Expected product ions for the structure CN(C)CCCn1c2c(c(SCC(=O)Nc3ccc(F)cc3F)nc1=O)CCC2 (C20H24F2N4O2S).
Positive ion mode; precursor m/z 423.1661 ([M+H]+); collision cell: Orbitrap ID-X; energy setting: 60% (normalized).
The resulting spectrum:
    (86.096 100) <C5H12N+>
    (84.080 60) <C5H10N+>
    (58.065 39) <C3H8N+>
    (195.058 6) <C9H11N2OS+>
    (221.074 6) <C11H13N2OS+>
    (223.090 5) <C11H15N2OS+>
    (42.034 3) <C2H4N+>
    (190.110 2) <C11H14N2O+>
    (249.069 2) <C12H13N2O2S+>
    (378.107 2) <C18H18F2N3O2S+>
    (209.074 2) <C10H13N2OS+>
